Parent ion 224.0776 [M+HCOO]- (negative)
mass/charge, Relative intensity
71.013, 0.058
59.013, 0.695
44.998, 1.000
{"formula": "C6H13NO5", "fragments": "71.013 C3H3O2-; 59.013 C2H3O2-", "rdbe": "1", "instrument": "Orbitrap ID-X", "collision_energy": "60% (normalized)"}
